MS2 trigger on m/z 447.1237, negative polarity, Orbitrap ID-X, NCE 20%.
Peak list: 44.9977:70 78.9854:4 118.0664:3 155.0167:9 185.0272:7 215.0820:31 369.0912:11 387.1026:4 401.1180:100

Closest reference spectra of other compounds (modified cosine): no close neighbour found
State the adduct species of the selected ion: [M+HCOO]-
What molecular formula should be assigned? C20H22N2O5S
PRECURSOR_FORMULA: C21H23N2O7S-
Which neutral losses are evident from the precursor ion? CH2O2 (formic acid from the adduct) to 401.1180
Structure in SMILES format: COc1ccc(S(C)(=O)=O)cc1C(=O)NC1CCN(Cc2ccccc2)C1=O
